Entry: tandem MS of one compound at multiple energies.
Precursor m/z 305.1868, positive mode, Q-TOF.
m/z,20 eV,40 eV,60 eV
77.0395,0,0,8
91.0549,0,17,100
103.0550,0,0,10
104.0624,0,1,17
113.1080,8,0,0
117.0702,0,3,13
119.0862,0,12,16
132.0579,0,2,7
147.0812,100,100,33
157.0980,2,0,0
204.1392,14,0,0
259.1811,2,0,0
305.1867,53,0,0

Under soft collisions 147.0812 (C10H11O+) leads; under hard collisions 91.0549 (C7H7+) leads.
Adduct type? [M+H]+
What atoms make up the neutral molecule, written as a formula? C17H24N2O3
Annotation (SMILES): CC(C)c1ccc(C(=O)N2CCCN(CC(=O)O)CC2)cc1
